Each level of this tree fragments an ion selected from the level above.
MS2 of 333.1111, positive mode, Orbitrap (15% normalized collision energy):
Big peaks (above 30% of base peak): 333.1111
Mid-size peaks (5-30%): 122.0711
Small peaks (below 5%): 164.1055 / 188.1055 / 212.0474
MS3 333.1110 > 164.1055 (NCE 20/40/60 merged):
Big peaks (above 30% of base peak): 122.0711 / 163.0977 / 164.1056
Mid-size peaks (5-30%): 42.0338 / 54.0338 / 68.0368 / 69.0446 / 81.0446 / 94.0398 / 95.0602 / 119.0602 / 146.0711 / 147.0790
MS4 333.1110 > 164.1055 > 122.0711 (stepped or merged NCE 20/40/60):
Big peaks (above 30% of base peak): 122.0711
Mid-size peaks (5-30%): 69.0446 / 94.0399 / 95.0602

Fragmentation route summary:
C16H18ClN4O2+ -(C8H6ClO2)-> C8H12N4+ -(C2H4N)-> C6H8N3+
By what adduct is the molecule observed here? [M+H]+. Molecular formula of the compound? C16H17ClN4O2. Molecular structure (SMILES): Cc1cc2n(CCNC(=O)COc3ccc(Cl)cc3)ccn2n1.
